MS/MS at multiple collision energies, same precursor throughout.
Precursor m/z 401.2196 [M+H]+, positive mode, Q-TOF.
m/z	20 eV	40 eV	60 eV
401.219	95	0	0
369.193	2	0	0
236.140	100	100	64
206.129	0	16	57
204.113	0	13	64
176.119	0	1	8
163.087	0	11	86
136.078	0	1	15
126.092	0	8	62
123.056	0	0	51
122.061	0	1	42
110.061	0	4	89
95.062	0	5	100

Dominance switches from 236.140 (C12H18N3O2+) to 95.062 (C5H7N2+) across the collision energy range.
Question: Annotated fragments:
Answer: 236.140 C12H18N3O2+, 206.129 C11H16N3O+, 204.113 C11H14N3O+, 163.087 C9H11N2O+, 136.078 C8H10NO+, 126.092 C7H12NO+, 123.056 C6H7N2O+, 122.061 C7H8NO+
Question: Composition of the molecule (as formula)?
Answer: C21H28N4O4
Question: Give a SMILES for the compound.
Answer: COc1ccc(NC(=O)CCN2CCC(OC)(c3nc(C4CC4)no3)CC2)cc1
